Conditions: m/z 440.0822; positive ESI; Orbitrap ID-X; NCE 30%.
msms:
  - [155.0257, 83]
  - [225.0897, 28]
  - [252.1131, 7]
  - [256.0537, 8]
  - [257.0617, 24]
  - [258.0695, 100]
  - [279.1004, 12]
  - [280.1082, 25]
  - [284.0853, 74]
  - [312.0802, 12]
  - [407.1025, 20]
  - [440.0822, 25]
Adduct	[M+H]+
Formula	C22H18ClN3O3S
Fragments	407.1025 C22H18ClN3O3+, 284.0853 C15H14N3OS+, 280.1082 C16H14N3O2+, 258.0695 C13H12N3OS+, 155.0257 C8H8ClO+
Smiles	CC(Oc1cccc(Cl)c1)C(=O)Nc1ccc2c(c1)Sc1ncccc1C(=O)N2C
